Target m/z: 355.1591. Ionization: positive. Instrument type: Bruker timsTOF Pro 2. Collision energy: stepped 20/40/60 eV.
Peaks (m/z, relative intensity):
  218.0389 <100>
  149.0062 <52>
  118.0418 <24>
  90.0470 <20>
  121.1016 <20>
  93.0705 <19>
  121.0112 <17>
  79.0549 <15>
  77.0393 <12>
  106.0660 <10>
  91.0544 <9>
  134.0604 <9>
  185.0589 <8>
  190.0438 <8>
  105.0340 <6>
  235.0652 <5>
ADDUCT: [M+H]+
FRAGMENTS: 218.0389 C10H8N3OS+, 149.0062 C8H5OS+, 121.1016 C9H13+, 93.0705 C7H9+, 90.0470 C7H6+
DIAGNOSTIC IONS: 91.0544 = benzyl/tropylium, 77.0393 = phenyl
FORMULA: C19H22N4OS
RDBE: 11
SMILES: O=C(c1ccc(CSc2nnc[nH]2)cc1)N1CC2(CCC2)C1C1CC1
